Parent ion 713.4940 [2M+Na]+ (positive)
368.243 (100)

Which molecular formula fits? C19H31N5O
What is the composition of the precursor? C38H62N10NaO2+
MS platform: Bruker timsTOF Pro 2
CE: 40 eV
Collision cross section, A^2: 280.4
